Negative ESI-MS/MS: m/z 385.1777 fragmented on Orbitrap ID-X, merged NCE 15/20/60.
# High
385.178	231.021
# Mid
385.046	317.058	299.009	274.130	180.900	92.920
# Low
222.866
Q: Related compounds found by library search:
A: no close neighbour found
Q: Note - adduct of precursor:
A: [M+Cl]-
Q: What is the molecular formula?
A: C20H30O5
Q: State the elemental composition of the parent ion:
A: C20H30ClO5-
Q: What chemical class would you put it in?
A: Lactones / Gamma butyrolactones
Q: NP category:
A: Terpenoids; Diterpenoids
Q: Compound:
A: Andrographolide
Q: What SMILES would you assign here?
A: C=C1CCC2C(C)(CO)C(O)CCC2(C)C1CC=C1C(=O)OCC1O
